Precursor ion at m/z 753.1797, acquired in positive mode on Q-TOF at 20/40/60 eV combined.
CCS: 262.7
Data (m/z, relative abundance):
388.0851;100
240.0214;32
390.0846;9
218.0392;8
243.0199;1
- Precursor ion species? [2M+Na]+
- Provide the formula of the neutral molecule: C18H15N5O2S
- Substructure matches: methoxy; thioether; benzene ring
- Annotation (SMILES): C(Sc1nncn1-c1ccccc1)c1nc(-c2ccccc2OC)no1
